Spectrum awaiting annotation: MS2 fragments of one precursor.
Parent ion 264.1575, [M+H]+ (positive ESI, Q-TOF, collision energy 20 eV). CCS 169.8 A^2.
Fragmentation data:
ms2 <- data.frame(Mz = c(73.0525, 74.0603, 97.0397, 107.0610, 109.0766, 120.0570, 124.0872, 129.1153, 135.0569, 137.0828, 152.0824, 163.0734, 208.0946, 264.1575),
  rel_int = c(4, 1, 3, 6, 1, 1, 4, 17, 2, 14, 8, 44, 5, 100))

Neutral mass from [M+H]+: 264.1575 - 1.0073 = 263.1502 Da.
Filtering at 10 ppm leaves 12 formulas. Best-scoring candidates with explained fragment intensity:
C13H20F3NO +2.0 ppm, 88%
C11H17N7O +2.9 ppm, 100%
C10H21N3O5 +8.0 ppm, 77%
m/z 107.0610: C6H7N2+ (C11H17N7O); unassigned (C13H20F3NO).
Preferred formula C11H17N7O -- +2.9 ppm, RDBE 7, strongest fragment support.
Explained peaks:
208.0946 C7H10N7O+, loss of butene (C4H8)
163.0734 C6H7N6+, loss of C5H11NO
107.0610 C6H7N2+, loss of C5H11N5O
The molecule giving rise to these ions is c1cc2nnnn2nc1NC(C)C(=O)NC(C)(C)C (C11H17N7O).
